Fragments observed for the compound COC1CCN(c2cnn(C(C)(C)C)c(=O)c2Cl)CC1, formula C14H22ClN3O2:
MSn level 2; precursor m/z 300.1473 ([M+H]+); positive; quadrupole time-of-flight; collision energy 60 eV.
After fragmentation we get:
(80.0495,4) / (87.9948,5) / (92.0495,4) / (93.0564,4) / (95.0239,10) / (96.0314,4) / (97.0391,3) / (120.0448,3) / (122.0350,18) / (123.0424,7) / (131.0008,9) / (136.0502,6) / (150.0665,23) / (158.0120,100) / (176.0824,8) / (180.0767,6) / (244.0851,3)
Ion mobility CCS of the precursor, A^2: 168.3
